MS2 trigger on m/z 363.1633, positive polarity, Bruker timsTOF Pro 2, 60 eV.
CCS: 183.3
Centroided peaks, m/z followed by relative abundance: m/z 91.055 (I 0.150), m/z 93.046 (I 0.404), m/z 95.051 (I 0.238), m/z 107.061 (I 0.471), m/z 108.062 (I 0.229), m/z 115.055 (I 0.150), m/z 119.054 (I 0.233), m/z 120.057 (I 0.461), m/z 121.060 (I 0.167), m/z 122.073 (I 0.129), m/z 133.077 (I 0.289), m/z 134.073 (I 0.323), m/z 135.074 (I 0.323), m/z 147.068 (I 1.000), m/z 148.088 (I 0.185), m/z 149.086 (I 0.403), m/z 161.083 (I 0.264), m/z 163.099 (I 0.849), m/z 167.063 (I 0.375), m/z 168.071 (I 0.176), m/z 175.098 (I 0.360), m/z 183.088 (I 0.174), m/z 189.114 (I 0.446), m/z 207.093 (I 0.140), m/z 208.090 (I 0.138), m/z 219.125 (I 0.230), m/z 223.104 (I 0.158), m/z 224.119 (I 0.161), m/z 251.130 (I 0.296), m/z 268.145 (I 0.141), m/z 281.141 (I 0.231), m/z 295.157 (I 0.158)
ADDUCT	[M+H]+
CANDIDATE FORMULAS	C18H20F2N4O2 (+1.6 ppm), C15H26F4O3S (+5.9 ppm), C24H18N4 (+7.9 ppm), C15H30ClF2O3P (-8.0 ppm); 79 CHNOPSFCl formulas within 10 ppm
FORMULA	C18H20F2N4O2
FRAGMENTS	175.098 C9H11N4+
SMILES	c1nc(NC2CC2)cc(N2CCOC(c3cccc(OC(F)F)c3)C2)n1
